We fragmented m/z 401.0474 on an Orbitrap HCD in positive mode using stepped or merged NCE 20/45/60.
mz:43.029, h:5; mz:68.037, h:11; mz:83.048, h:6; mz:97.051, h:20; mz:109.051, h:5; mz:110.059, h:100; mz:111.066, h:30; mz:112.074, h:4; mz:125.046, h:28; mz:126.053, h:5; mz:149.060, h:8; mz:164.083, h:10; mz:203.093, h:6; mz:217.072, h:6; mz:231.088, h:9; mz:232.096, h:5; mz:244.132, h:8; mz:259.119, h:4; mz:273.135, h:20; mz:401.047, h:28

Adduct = [M+H]+
Formula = C14H17IN4O2
Class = Ethers
Smiles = CC(C)c1cc(OC)c(I)cc1Oc1cnc(N)nc1N
